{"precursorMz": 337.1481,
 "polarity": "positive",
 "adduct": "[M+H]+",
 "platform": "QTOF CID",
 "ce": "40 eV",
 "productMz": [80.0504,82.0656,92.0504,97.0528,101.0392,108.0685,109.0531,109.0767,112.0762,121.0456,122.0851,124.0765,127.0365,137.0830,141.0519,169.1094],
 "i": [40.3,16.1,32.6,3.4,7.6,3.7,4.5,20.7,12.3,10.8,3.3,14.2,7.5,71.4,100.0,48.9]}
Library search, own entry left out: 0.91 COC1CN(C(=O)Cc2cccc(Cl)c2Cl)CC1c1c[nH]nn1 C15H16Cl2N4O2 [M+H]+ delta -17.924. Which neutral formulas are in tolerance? C16H18F2N4O2 (+3.1 ppm), C16H26F2OS2 (+4.5 ppm), C9H23F3N6S2 (+9.1 ppm); 52 CHNOPSFCl formulas within 10 ppm. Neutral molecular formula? C16H18F2N4O2. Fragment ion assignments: 141.0519 C8H7F2+, 127.0365 C7H5F2+, 112.0762 C6H10NO+, 108.0685 C6H8N2+, 82.0656 C5H8N+. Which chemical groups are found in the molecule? amide, methoxy, benzene ring, pyrrolidine, aryl fluoride. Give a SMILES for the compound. COC1CN(C(=O)CCc2cccc(F)c2F)CC1c1c[nH]nn1.
